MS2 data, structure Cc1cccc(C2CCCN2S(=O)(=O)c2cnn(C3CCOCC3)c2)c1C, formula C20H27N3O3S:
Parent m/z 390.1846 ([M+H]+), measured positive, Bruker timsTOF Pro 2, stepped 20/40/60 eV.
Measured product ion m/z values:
[70.0667: 39 C4H8N+ | 85.0659: 40 C5H9O+ | 129.0710: 55 C10H9+ | 130.9920: 141 C3H3N2O2S+ | 144.0941: 77 C11H12+ | 159.1177: 366 C12H15+ | 200.0495: 290 | 215.0495: 212 | 284.1075: 532 | 390.1852: 1000 C20H28N3O3S+]
Collision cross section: 188.9
